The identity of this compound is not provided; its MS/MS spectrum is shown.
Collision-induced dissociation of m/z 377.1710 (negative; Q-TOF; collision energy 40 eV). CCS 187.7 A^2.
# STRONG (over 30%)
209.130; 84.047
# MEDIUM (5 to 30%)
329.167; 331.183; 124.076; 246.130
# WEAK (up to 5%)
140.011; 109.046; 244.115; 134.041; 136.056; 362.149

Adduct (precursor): [M-H]-. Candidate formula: C20H27FN2O2S. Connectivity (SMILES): CSCc1cc(F)ccc1CNC(=O)C1CCCCC1N1CCCC1=O.
